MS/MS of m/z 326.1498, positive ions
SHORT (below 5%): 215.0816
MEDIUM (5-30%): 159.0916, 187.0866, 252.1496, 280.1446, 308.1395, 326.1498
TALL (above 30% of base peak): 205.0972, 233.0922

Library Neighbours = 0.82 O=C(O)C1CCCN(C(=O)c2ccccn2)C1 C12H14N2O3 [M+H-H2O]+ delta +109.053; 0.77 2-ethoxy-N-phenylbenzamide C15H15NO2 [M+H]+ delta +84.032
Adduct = [M+H]+
Formula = C18H19N3O3
Fragments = 308.1395 C18H18N3O2+; 280.1446 C17H18N3O+; 252.1496 C16H18N3+; 233.0922 C12H13N2O3+; 205.0972 C11H13N2O2+; 187.0866 C11H11N2O+; 159.0916 C10H11N2+
Neutral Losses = H2O (water) to 308.1395, CH2O2 (formic acid (or H2O + CO)) to 280.1446
Rdbe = 11
Smiles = O=C(O)c1cccc(N2CCCC(C(=O)Nc3ccccc3)C2)n1
Instrument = Orbitrap ID-X
Collision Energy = NCE 30%
